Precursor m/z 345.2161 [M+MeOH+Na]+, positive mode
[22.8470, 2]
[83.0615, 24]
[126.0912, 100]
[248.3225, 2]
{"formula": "C17H26N2O2", "fragments": "126.0912 C7H12NO+", "smiles": "O=C(NC1CC1)C1CCCN(C(=O)C=C2CCCCC2)C1", "instrument": "Bruker timsTOF Pro 2", "collision_energy": "20 eV", "ccs": "162.4"}
